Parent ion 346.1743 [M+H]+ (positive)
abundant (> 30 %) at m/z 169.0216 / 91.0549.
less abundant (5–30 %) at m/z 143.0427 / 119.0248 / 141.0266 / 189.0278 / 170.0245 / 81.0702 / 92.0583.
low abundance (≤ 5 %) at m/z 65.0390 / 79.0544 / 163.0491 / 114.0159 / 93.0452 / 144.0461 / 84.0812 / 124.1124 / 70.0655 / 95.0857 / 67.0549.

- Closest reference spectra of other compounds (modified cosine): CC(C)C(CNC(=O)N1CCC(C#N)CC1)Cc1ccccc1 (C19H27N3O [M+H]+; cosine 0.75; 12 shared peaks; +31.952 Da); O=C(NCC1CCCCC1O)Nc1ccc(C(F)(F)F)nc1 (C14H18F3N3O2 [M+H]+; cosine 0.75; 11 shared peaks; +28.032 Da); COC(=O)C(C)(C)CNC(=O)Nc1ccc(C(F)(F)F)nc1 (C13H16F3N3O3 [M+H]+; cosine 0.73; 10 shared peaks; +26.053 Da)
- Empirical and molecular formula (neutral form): C16H22F3N3O2
- Which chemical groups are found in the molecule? alcohol; urea; pyridine; pyrrolidine; trifluoromethyl
- Canonical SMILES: C(=O)(Nc1ccc(C(F)(F)F)nc1)N1CCCC1(CO)CC(C)C
- Annotated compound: 2-(hydroxymethyl)-2-(2-methylpropyl)-N-[6-(trifluoromethyl)pyridin-3-yl]pyrrolidine-1-carboxamide
- Instrument: Bruker timsTOF Pro 2
- Collision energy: 60 eV
- Collision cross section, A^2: 178.6
